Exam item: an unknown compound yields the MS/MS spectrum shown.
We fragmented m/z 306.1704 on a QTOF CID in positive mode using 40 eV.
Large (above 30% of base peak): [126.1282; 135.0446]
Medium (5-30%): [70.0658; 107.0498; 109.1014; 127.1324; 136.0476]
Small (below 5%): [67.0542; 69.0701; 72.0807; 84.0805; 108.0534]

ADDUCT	[M+H]+
NEUTRAL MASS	305.1627
PRECURSOR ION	C17H24NO4+
FRAGMENTS	135.0446 C8H7O2+, 126.1282 C8H16N+, 107.0498 C7H7O+
FORMULA	C17H23NO4
SMILES	CC1(C)CN(C(=O)Cc2ccc(C(=O)O)cc2)CC(C)(C)O1
